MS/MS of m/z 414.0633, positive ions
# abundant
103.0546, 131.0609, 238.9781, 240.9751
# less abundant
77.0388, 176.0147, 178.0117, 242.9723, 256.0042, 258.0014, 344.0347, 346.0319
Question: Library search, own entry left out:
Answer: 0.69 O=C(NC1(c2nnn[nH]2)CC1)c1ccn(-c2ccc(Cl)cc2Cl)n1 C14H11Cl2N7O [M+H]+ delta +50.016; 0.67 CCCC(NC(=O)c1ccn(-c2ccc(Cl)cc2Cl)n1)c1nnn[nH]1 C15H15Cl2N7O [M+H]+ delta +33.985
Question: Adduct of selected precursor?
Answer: [M+H]+
Question: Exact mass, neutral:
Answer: 413.0559
Question: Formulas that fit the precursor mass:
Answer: C21H8FN5O4 (0.0 ppm), C18H13Cl2N7O (+0.4 ppm), C11H23ClF2N3O3PS2 (-3.6 ppm), C10H14ClF2N9O3S (-8.9 ppm); 234 CHNOPSFCl formulas within 10 ppm
Question: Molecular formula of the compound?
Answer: C18H13Cl2N7O
Question: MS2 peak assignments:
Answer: 256.0042 C10H8Cl2N3O+; 238.9781 C10H5Cl2N2O+; 77.0388 C6H5+
Question: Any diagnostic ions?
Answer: 77.0388 = phenyl
Question: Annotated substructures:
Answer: amide; benzene ring; pyrazole; aryl chloride
Question: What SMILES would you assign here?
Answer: O=C(NC(c1ccccc1)c1nn[nH]n1)c1ccn(-c2ccc(Cl)cc2Cl)n1
Question: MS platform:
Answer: Bruker timsTOF Pro 2
Question: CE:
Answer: stepped 20/40/60 eV
Question: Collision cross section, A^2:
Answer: 198.4
